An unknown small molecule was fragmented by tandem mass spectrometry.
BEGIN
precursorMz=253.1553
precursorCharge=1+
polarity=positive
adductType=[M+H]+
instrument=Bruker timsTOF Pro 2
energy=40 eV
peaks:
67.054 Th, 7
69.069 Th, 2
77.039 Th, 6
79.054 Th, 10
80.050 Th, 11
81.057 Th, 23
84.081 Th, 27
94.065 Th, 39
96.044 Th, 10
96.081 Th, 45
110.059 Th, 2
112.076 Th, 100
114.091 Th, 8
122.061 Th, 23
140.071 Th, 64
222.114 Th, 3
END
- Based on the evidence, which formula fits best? C13H20N2O3
- Structure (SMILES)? CN1CCC(C(=O)N2CC(O)(C3CC3)C2)CC1=O
